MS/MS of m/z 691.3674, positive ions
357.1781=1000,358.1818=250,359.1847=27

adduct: [2M+Na]+
formula: C18H26N2O4
rdbe: 7
instrument: Bruker timsTOF Pro 2
collision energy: 20/40/60 eV combined
ccs: 261.6
